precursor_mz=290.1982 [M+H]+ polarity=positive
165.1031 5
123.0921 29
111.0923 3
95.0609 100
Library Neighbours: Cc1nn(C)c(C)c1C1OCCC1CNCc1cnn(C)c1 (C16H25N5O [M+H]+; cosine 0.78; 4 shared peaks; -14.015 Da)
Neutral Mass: 289.1903
Formula: C15H23N5O
Rdbe: 7
Smiles: Cc1nn(C)c(C)c1CCC(=O)N(C)Cc1cnn(C)c1
Name: N-methyl-N-[(1-methyl-1H-pyrazol-4-yl)methyl]-3-(1,3,5-trimethyl-1H-pyrazol-4-yl)propanamide
Instrument: Bruker timsTOF Pro 2
Collision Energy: 40 eV
Ccs: 161.9
